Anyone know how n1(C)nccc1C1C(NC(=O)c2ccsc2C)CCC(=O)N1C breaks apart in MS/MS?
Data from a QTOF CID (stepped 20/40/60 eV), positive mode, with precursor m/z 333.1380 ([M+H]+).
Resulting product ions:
- 96.0686 = 3 (C5H8N2+)
- 97.0112 = 13 (C5H5S+)
- 125.0061 = 100 (C6H5OS+)
- 191.1299 = 24 (C10H15N4+)
- 192.1140 = 7 (C10H14N3O+)
- 284.0861 = 3 (C15H14N3OS+)
- 302.0964 = 2 (C15H16N3O2S+)
- 333.1397 = 7 (C16H21N4O2S+)
